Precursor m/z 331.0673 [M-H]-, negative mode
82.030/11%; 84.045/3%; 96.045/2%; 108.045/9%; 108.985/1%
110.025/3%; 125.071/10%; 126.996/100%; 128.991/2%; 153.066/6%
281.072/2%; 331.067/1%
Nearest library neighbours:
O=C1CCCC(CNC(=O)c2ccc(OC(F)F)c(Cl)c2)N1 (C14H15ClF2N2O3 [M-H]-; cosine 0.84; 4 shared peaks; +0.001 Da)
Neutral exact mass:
332.0739
Anyone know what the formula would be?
C14H15ClF2N2O3
Functional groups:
amide; lactam; benzene ring; aryl chloride
Annotated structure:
O=C1CCC(NC(=O)c2ccc(OC(F)F)c(Cl)c2)CCN1
Instrument:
Bruker timsTOF Pro 2
Collision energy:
40 eV
CCS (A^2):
175.5
